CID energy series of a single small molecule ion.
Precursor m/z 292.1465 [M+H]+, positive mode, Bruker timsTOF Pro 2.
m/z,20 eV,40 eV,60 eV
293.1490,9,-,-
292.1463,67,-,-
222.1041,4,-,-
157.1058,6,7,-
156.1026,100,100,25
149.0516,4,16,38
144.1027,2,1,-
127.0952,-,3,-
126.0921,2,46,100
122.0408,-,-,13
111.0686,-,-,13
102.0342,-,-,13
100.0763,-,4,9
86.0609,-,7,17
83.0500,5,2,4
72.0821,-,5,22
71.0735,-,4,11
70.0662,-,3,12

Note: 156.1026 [C8H14NO2+] is the top peak at low CE, replaced by 126.0921 [C7H12NO+] once the energy is high.
fragments: 156.1026 C8H14NO2+, 149.0516 C8H6FN2+, 126.0921 C7H12NO+, 111.0686 C6H9NO+, 102.0342 C7H4N+, 86.0609 C4H8NO+, 72.0821 C4H10N+, 71.0735 C4H9N+
formula: C15H18FN3O2
smiles: Fc1cccc2[nH]c(CN3CCOC4(CCOC4)C3)nc12
